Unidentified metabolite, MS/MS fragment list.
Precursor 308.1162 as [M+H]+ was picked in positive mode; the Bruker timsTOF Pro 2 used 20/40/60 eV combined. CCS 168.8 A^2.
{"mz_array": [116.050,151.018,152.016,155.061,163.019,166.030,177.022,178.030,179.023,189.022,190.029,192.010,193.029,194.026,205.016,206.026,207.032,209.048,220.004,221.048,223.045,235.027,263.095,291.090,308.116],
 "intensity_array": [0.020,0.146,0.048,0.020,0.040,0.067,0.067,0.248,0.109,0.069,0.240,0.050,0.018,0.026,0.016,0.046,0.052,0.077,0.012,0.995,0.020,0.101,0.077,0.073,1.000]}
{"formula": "C15H18ClN3O2", "smiles": "COc1ccc2ncc(Cl)c(NCC(C)(C)C(N)=O)c2c1"}
